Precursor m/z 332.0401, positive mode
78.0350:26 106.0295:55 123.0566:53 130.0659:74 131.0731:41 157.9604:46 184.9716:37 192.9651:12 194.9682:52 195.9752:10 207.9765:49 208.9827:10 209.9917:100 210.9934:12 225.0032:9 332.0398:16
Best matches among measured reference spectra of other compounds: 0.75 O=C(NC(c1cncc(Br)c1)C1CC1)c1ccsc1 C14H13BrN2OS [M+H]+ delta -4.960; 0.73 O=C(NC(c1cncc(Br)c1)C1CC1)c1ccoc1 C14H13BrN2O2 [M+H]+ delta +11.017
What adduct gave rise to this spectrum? [M+H]+
Formula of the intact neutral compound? C15H14BrN3O
Structure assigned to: N-[(5-bromopyridin-3-yl)(cyclopropyl)methyl]pyridine-4-carboxamide
Annotation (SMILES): O=C(NC(c1cncc(Br)c1)C1CC1)c1ccncc1
Which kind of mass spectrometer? Bruker timsTOF Pro 2
Which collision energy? 40 eV
CCS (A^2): 176.2
